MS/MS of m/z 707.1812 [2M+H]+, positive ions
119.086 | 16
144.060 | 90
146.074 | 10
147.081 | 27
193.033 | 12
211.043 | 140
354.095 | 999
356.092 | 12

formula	C15H19N3O3S2
smiles	CC(C)c1nnc(NS(=O)(=O)c2cccc3c2OC(C)(C)C3)s1
name	2,2-dimethyl-N-[5-(propan-2-yl)-1,3,4-thiadiazol-2-yl]-2,3-dihydro-1-benzofuran-7-sulfonamide
instrument	Bruker timsTOF Pro 2
collision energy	stepped 20/40/60 eV
ccs	247.8
